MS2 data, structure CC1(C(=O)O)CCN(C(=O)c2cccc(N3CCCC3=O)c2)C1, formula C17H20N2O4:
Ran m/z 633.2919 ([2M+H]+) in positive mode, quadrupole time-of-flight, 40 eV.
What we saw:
317.1504   100 C17H21N2O4+; 188.0714   37 C11H10NO2+; 271.1447   11 C16H19N2O2+; 112.0773   2 C6H10NO+
